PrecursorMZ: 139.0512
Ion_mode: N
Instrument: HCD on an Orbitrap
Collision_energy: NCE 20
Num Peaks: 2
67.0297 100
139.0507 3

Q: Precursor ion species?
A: [M-H]-
Q: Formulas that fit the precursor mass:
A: C6H8N2O2 (-0.7 ppm)
Q: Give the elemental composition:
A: C6H8N2O2
Q: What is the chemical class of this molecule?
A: Organoheterocyclic compounds / Azoles
Q: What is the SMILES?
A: O=C(O)CCn1ccnc1
